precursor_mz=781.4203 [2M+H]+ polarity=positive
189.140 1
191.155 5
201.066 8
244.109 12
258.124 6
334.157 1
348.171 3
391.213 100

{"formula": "C23H26N4O2", "smiles": "COc1ccc(-c2cc(C(=O)N3CCN(C)CC3Cc3ccccc3)[nH]n2)cc1", "name": "2-benzyl-1-[3-(4-methoxyphenyl)-1H-pyrazole-5-carbonyl]-4-methylpiperazine", "instrument": "Bruker timsTOF Pro 2", "collision_energy": "20/40/60 eV combined", "ccs": "285.4"}
